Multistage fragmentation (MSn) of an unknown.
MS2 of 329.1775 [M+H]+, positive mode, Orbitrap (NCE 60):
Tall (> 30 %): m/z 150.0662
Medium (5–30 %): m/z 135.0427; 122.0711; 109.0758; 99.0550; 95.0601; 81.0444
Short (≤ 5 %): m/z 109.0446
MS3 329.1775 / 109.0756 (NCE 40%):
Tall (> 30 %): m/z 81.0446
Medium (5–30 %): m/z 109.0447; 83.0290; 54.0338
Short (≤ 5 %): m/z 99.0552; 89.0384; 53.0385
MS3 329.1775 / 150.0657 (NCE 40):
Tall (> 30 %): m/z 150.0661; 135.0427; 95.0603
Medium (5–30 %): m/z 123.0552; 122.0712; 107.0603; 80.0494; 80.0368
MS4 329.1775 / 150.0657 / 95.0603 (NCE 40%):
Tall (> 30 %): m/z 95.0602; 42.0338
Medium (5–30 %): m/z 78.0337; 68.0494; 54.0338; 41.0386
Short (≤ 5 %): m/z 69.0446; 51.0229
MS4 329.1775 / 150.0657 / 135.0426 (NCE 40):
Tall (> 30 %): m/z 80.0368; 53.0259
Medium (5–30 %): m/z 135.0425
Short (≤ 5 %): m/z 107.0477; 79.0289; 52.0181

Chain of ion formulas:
C18H22FN4O+, minus C12H13FN2O gives C6H9N2+
C18H22FN4O+, minus C11H14FN gives C7H8N3O+, minus C2HNO gives C5H7N2+
C18H22FN4O+, minus C11H14FN gives C7H8N3O+, minus CH3 gives C6H5N3O+
Question: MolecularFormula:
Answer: C18H21FN4O
Question: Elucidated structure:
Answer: CCc1ncc(NC(=O)N2CCC(Cc3ccc(F)cc3)C2)cn1
Question: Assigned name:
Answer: N-(2-ethylpyrimidin-5-yl)-3-[(4-fluorophenyl)methyl]pyrrolidine-1-carboxamide
